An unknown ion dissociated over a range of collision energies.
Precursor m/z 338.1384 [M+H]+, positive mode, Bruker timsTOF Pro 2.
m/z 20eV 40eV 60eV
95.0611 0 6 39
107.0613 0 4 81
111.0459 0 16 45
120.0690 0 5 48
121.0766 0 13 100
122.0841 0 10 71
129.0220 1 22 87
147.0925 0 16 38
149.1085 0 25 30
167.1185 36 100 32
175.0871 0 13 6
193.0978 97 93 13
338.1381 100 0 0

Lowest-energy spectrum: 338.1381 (C15H21ClN5O2+) on top. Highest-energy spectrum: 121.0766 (C7H9N2+) on top.
So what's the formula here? C15H20ClN5O2. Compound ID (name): (2R,3R)-N-[(4-chloro-1-methyl-1H-pyrazol-3-yl)methyl]-2-(1-methyl-1H-imidazol-2-yl)oxane-3-carboxamide. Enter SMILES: Cn1cc(Cl)c(CNC(=O)C2CCCOC2c2nccn2C)n1.
